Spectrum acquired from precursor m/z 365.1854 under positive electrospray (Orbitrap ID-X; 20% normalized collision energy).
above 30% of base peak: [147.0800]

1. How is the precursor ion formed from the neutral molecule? [M+H]+
2. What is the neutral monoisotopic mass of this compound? 364.1787
3. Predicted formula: C22H24N2O3
4. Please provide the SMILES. COC(=O)C(Cc1c[nH]c2ccccc12)NC(=O)c1c(C)cc(C)cc1C
